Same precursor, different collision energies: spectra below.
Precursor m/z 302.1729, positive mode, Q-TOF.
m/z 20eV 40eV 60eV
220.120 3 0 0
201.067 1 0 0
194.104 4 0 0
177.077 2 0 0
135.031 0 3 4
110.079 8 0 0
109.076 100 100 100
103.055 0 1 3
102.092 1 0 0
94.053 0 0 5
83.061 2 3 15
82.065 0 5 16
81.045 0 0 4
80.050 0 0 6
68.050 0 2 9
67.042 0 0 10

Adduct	[M+H]+
Fragments	109.076 C6H9N2+, 83.061 C4H7N2+
Formula	C14H19N7O
Smiles	CC(NC(=O)Nc1nn(C(C)C)cc1C#N)c1cnn(C)c1
Name	3-[4-cyano-1-(propan-2-yl)-1H-pyrazol-3-yl]-1-[1-(1-methyl-1H-pyrazol-4-yl)ethyl]urea
